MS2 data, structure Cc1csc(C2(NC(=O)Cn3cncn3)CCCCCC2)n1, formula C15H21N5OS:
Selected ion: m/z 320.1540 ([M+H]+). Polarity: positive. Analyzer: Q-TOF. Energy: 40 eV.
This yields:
194.1007 100 C11H16NS+
112.0223 24 C5H6NS+
113.0301 22 C5H7NS+
114.0378 16
126.0378 14 C6H8NS+
100.0221 8 C4H6NS+
81.0701 7 C6H9+
196.0980 6
140.0534 5 C7H10NS+
166.0690 3 C9H12NS+
152.0535 3 C8H10NS+
95.0862 3 C7H11+
153.0621 2 C8H11NS+
Collision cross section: 171.8
